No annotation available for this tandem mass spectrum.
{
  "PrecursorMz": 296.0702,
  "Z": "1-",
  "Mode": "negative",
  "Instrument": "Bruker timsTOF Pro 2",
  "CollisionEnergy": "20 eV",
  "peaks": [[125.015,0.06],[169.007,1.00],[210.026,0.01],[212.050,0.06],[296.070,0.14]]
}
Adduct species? [M-H]-. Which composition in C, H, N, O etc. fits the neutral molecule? C14H16ClNO4. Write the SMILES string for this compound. Cc1c(Cl)cccc1C(=O)N1CCOC(CC(=O)O)C1.
